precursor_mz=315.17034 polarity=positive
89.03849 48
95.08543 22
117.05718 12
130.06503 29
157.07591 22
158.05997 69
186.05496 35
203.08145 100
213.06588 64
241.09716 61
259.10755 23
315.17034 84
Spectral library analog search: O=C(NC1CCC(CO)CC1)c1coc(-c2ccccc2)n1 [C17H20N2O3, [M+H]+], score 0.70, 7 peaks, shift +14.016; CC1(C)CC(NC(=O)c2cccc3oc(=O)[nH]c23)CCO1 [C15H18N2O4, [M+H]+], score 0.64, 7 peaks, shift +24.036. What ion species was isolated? [M+H]+. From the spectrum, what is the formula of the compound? C18H22N2O3. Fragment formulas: 213.06588 C12H9N2O2+; 203.08145 C11H11N2O2+; 158.05997 C10H8NO+. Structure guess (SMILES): Cn1c(=O)cc(C(=O)NC2CCOC(C)(C)C2)c2ccccc21. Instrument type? Orbitrap ID-X, MSn scans merged into one pseudo-MS2. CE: merged NCE 20/30/40/60.
